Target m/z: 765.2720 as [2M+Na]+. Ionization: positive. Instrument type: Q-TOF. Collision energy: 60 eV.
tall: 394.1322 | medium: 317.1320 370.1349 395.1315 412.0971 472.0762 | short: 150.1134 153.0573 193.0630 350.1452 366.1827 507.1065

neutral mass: 371.1416
formula: C18H21N5O2S
smiles: CCn1nc(C)cc1C(=O)Nc1ccc2nc(N3CCOCC3)sc2c1
name: 1-ethyl-3-methyl-N-[2-(morpholin-4-yl)-1,3-benzothiazol-6-yl]-1H-pyrazole-5-carboxamide
